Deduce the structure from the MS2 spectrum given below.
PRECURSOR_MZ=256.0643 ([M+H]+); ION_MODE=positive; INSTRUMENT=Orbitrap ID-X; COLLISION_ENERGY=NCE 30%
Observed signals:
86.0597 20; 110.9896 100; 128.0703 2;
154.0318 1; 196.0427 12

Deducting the [M+H]+ adduct from the precursor gives 256.0643 - 1.0073 = 255.0570 Da.
We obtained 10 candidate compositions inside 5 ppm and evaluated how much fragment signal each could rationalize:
C9H7F2N5O2 +1.0 ppm, 24%
C10H11FN3O2P -1.1 ppm, 25%
C11H13NO4S +1.9 ppm, 100%
C8H14FNO5S -2.5 ppm, 25%
The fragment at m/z 110.9896 argues against C10H11FN3O2P, since only C11H13NO4S gives a fit, namely C5H3OS+.
Looks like C11H13NO4S is the answer: fragments fit, +1.9 ppm, RDBE 6.
Subformula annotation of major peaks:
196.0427 C9H10NO2S+, loss of acetic acid (C2H4O2)
110.9896 C5H3OS+, loss of C6H11NO3
86.0597 C4H8NO+, loss of C7H6O3S
Everything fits O=C(O)CC1COCCN1C(=O)c1ccsc1, a C11H13NO4S molecule.
